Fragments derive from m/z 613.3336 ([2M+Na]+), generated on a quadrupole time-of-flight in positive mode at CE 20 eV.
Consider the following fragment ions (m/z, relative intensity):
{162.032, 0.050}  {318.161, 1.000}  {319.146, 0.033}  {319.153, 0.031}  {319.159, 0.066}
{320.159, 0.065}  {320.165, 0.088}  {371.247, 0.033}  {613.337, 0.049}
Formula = C15H25N3OS
Fragments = 318.161 C15H25N3NaOS+
Smiles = CC(C)Cc1nc(C(=O)N2CC(C)N(C)C(C)C2)cs1
